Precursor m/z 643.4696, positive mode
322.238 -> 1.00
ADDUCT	[2M+H]+
FORMULA	C19H31NO3
INSTRUMENT	Bruker timsTOF Pro 2
COLLISION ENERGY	20 eV
CCS	257.6
